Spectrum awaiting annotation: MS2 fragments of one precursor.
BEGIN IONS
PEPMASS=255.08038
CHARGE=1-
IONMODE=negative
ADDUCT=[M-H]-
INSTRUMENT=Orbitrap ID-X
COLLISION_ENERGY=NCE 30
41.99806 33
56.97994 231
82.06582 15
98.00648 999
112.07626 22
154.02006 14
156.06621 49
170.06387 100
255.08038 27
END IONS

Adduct [M-H]- -> M = 255.08038 + 1.0073 = 256.0877 Da
5 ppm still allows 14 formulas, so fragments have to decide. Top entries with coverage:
C9H18F2N2S2 -1.1 ppm, 88%
C6H17ClN6OS +1.4 ppm, 96%
C11H16N2O3S -2.0 ppm, 100%
Top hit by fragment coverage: C11H16N2O3S [-2.0 ppm, RDBE 5]
Fragment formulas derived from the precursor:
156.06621 C7H10NO3-, loss of C4H5NS
98.00648 C4H4NS-, loss of C7H11NO3
41.99806 CNO-, loss of C10H15NO2S; cyanate
Cleavage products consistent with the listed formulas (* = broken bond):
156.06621 *C(=O)NC(CC(C)C)C(=O)O
98.00648 *c1cnc(C)s1
It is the C11H16N2O3S compound drawn as Cc1ncc(C(=O)NC(CC(C)C)C(=O)O)s1.
